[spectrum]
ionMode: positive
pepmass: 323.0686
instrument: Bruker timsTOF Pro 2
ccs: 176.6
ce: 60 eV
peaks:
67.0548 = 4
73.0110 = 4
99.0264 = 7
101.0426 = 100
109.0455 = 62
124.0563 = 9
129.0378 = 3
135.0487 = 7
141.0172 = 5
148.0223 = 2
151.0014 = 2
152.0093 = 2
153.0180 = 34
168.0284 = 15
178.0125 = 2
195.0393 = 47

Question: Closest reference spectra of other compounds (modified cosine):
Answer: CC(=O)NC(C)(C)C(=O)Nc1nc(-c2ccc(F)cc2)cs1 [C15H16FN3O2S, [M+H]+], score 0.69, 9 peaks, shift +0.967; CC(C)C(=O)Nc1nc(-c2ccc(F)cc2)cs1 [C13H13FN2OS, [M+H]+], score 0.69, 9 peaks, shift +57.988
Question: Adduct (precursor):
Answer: [M+H]+
Question: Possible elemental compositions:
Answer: C15H15FN2OS2 (+1.1 ppm), C14H17ClF2O2S (+2.3 ppm), C10H17ClF2O7 (-5.5 ppm), C12H11ClN6O3 (+10.0 ppm); 96 CHNOPSFCl formulas within 10 ppm
Question: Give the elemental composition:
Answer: C15H15FN2OS2
Question: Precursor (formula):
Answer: C15H16FN2OS2+
Question: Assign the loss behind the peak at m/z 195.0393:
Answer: C6H8OS
Question: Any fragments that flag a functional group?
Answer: 109.0455 = fluorobenzyl
Question: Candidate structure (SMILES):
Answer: O=C(Nc1nc(-c2ccc(F)cc2)cs1)C1CCSCC1
